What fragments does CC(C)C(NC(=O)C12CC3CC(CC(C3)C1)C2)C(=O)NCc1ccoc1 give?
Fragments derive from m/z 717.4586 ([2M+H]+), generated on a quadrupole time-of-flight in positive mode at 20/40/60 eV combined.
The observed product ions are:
**S (above 30% of base peak)** 234.186, 262.180, 359.234
**M (5-30%)** 135.118, 163.112
Collision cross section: 268.0
